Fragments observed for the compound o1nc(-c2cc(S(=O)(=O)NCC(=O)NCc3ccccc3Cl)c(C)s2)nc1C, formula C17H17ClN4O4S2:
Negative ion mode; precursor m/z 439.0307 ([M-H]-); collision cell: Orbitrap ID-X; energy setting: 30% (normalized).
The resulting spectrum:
peak_mz:
41.9984,63.9624,83.0251,124.0227,137.0181,153.0129,166.0445,184.0185,195.0332,196.0409,197.0487,200.9800,291.0367,333.0583,397.0198,439.0306
relative abundance:
7.5,7.5,64.7,2.4,12.6,19.3,17.4,8.2,9.3,2.9,41.0,2.4,9.7,100.0,21.5,7.5
annotation:
CNO-,O2S-,C3H3N2O-,-,C6H5N2S-,-,-,-,C9H8ClN2O-,-,C9H10ClN2O-,C6H5N2O2S2-,-,-,C15H14ClN4O3S2-,C17H16ClN4O4S2-
